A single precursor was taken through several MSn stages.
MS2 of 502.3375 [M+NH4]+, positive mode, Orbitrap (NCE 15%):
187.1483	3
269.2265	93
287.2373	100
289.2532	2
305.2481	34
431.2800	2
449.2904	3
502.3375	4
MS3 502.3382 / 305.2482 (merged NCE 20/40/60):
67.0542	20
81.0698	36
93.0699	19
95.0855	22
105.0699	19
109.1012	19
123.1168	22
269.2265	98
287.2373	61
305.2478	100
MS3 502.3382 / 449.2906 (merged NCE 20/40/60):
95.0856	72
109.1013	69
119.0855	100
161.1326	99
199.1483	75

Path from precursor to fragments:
C26H48NO8+, minus C6H15NO6 gives C20H33O2+
C26H48NO8+, minus H7NO2 gives C26H41O6+
State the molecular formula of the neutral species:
C26H44O8
Predicted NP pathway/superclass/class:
Terpenoids > Diterpenoids > Labdane diterpenoids
SMILES:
C=C1C(OC2OC(CO)C(O)C(O)C2O)CC2C(C)(C)C(O)CCC2(C)C1CCC(C)=CCO
